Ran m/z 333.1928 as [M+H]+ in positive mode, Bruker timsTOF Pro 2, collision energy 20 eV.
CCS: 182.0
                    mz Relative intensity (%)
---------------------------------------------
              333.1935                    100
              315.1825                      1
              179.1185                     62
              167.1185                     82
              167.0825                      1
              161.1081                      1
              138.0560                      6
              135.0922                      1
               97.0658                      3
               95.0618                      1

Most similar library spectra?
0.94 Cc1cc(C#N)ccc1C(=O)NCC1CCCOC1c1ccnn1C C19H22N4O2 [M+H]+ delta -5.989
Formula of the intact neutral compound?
C17H24N4O3
The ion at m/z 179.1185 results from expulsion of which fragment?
C7H10N2O2
Tentative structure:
CC(C)c1nocc1C(=O)NCC1CCCOC1c1ccnn1C
